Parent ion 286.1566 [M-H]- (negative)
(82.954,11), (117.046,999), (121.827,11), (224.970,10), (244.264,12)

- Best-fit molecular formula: C16H21N3O2
- Can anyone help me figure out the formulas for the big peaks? 117.046 C7H5N2-
- Translate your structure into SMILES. CC1CCC(O)(CNC(=O)c2cc3cccnc3[nH]2)CC1
- Instrument: Bruker timsTOF Pro 2
- Energy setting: 60 eV
- CCS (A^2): 182.2
